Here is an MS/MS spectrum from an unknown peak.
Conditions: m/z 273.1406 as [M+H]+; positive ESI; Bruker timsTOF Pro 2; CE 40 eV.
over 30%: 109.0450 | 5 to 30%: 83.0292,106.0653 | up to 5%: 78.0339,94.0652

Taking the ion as [M+H]+, the neutral mass is 273.1406 - 1.0073 = 272.1333 Da.
Q: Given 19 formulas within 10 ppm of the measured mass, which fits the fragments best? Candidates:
C13H18F2N2O2 -1.1 ppm, 100%
C16H17FN2O +3.1 ppm, 100%
C9H14F2N8 +8.7 ppm, 100%
Equally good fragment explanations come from C16H17FN2O and C9H14F2N8. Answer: C16H17FN2O, with +3.1 ppm error and RDBE 9.
Which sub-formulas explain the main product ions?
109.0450 C7H6F+, loss of C9H12N2O; fluorobenzyl
106.0653 C7H8N+, loss of C9H10FNO
94.0652 C6H8N+, loss of C10H10FNO
Answer: C16H17FN2O, CC(=O)N(CCc1ccccn1)Cc1ccc(F)cc1
Isomers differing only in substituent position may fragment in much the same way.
